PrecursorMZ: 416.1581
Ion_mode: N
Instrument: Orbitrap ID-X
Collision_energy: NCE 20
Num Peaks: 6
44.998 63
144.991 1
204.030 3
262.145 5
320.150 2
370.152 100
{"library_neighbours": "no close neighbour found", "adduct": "[M+HCOO]-", "candidate_formulas": "C18H21N5O4 (+1.5 ppm), C15H22FN5O5 (-1.6 ppm), C17H26ClN3O4 (-3.5 ppm); 32 CHNOPSFCl formulas within 5 ppm", "formula": "C18H21N5O4", "smiles": "C(C1CCN(C(=O)CNC(=O)c2ccc3c(c2)OCO3)CC1)n1ccnn1"}
